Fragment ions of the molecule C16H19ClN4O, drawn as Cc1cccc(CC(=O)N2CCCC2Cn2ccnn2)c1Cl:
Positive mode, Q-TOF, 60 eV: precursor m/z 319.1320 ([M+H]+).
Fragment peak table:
s, >30%: 139.0320
m, 5-30%: 77.0393,84.0814,103.0548,104.0622
CCS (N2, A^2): 166.5
